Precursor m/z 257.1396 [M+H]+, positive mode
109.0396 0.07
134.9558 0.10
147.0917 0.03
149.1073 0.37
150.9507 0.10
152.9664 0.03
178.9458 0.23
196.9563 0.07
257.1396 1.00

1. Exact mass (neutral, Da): 256.1324
2. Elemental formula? C14H16N4O
3. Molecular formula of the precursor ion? C14H17N4O+
4. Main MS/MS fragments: 149.1073 C9H13N2+, 109.0396 C5H5N2O+
5. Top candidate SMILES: Cc1[nH]ncc1C(=O)N1CCCC1c1cccnc1
6. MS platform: Orbitrap ID-X
7. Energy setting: NCE 20%
